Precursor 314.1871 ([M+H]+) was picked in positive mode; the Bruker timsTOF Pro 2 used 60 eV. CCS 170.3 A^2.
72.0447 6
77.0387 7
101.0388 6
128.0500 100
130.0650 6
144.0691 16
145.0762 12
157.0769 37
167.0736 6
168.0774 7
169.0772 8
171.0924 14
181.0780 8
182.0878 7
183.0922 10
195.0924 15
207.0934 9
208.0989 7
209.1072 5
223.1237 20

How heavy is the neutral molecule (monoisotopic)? 313.1790. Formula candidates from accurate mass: C9H25FN7O2P (+2.2 ppm), C18H23N3O2 (+2.5 ppm), C14H29ClFNO3 (-6.9 ppm); 25 CHNOPSFCl formulas within 10 ppm. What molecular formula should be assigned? C18H23N3O2. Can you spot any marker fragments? 77.0387 = phenyl. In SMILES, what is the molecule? CN(C)C(=O)CC1(O)CCCN(c2ccc3ccccc3n2)C1. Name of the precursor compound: 2-[3-hydroxy-1-(quinolin-2-yl)piperidin-3-yl]-N,N-dimethylacetamide.
